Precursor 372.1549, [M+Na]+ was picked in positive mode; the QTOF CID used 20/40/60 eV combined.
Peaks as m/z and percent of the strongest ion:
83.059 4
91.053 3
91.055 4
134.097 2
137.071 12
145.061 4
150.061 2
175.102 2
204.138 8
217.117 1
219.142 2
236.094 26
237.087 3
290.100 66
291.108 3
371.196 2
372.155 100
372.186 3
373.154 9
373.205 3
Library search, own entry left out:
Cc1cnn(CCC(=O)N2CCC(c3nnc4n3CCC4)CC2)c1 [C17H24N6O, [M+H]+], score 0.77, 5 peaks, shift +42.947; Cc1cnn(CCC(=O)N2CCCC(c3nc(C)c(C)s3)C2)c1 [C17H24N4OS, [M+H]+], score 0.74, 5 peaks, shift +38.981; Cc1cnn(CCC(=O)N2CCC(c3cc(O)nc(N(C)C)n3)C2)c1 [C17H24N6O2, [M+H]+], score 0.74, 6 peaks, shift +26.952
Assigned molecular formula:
C18H19N7O
Canonical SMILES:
Cc1cnn(CCc2nc(-c3ccc(-n4nc(C)cc4C)nc3)no2)c1
